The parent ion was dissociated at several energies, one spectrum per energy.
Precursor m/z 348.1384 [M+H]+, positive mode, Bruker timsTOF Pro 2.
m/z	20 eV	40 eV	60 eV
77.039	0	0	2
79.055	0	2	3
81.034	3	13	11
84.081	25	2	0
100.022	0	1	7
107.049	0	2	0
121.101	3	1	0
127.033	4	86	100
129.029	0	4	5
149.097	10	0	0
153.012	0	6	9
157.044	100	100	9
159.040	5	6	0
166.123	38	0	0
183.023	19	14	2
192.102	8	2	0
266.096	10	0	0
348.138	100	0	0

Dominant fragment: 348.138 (C17H22N3O3S+) at low energy, 127.033 (C5H7N2S+) at high energy.
Which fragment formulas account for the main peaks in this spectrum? 266.096 C12H16N3O2S+; 166.123 C10H16NO+; 157.044 C6H9N2OS+; 149.097 C10H13O+; 127.033 C5H7N2S+; 84.081 C5H10N+; 81.034 C5H5O+. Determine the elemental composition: C17H21N3O3S. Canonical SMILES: O=C(Nc1nc2c(s1)COCC2)N1CCCCCC1c1ccco1.
